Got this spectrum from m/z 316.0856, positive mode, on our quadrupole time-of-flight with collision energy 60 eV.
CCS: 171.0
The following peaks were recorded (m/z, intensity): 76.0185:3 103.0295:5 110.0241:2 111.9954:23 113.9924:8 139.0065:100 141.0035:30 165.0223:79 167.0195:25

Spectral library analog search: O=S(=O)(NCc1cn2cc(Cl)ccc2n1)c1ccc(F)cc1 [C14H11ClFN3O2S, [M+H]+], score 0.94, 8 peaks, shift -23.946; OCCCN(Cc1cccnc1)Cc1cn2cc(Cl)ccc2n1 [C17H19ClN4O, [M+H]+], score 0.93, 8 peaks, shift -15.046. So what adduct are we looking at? [M+H]+. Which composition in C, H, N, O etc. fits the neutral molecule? C16H14ClN3O2. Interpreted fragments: 165.0223 C8H6ClN2+. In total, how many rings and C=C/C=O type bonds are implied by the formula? 11. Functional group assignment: imide; pyridine; imidazole; aryl chloride. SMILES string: C1C=CCC2C(=O)N(Cc3cn4cc(Cl)ccc4n3)C(=O)C12.
